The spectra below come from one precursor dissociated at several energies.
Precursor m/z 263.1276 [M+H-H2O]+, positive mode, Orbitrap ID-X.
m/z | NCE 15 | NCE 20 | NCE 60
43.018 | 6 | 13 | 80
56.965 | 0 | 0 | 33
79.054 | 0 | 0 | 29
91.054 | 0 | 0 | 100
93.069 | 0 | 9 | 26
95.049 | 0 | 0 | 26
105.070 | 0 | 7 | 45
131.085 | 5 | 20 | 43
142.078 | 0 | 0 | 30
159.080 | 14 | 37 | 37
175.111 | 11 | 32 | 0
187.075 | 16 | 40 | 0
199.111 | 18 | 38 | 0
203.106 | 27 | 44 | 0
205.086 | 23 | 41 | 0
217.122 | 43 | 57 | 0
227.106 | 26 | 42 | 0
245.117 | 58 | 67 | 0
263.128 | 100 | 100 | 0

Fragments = 245.117 C15H17O3+, 227.106 C15H15O2+, 217.122 C14H17O2+, 205.086 C12H13O3+, 203.106 C13H15O2+, 199.111 C14H15O+, 187.075 C12H11O2+, 175.111 C12H15O+
Formula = C15H20O5
Smiles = C=C1C(=O)OC2OC3(C)CCC4C(C)CCC1C24OO3
Name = Artemisitene
Main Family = Asteraceae
